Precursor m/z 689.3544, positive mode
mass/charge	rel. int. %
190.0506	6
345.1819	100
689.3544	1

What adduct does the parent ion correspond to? [2M+H]+
Theoretical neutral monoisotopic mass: 344.1736
So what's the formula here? C19H24N2O4
Best-matching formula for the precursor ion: C38H49N4O8+
Fragmentation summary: 345.1819 C19H25N2O4+; 190.0506 C10H8NO3+
Report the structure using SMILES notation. O=C1NCCOc2ccc(C(=O)N3CCC4(CCOCC4)CC3)cc21
Instrument: Bruker timsTOF Pro 2
Energy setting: 20/40/60 eV combined
Collision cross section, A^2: 263.2
